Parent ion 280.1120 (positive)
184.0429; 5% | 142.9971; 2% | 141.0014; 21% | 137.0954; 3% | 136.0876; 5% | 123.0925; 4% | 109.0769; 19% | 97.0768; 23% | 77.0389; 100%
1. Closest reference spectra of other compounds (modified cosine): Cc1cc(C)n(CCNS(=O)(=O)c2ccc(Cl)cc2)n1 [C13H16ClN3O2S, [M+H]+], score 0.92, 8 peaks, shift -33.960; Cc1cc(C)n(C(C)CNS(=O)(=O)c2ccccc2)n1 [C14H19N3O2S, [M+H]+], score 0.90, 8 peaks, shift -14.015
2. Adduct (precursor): [M+H]+
3. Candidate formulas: C7H16F3N3O5 (+1.9 ppm), C13H17N3O2S (+2.1 ppm), C10H15F2N3O4 (+6.0 ppm), C9H17N3O7 (-6.9 ppm); 23 CHNOPSFCl formulas within 10 ppm
4. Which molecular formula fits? C13H17N3O2S
5. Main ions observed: 184.0429 C8H10NO2S+; 141.0014 C6H5O2S+; 109.0769 C6H9N2+; 97.0768 C5H9N2+; 77.0389 C6H5+
6. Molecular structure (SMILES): Cc1cc(C)n(CCNS(=O)(=O)c2ccccc2)n1
7. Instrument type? Bruker timsTOF Pro 2
8. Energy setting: 40 eV
9. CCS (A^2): 158.9
